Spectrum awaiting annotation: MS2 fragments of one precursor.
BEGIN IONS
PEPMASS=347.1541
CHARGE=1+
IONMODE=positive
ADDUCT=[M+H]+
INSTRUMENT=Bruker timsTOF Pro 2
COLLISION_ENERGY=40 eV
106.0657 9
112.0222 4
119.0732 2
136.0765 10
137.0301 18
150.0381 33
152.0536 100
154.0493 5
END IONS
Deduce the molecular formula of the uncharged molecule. C17H22N4O2S
Putative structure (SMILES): COc1nc(C)ccc1CNC(=O)NC(c1ncc(C)s1)C1CC1
